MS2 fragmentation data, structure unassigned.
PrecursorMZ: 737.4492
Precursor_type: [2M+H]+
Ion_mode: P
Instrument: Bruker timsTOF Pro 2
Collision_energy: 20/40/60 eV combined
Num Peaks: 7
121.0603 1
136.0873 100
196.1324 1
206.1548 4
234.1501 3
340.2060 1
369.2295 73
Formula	C21H28N4O2
Smiles	COc1ccccc1CC1CCN(C(=O)C2NCCc3c2cnn3C)CC1
Name	4-[(2-methoxyphenyl)methyl]-1-{1-methyl-1H,4H,5H,6H,7H-pyrazolo[4,3-c]pyridine-4-carbonyl}piperidine
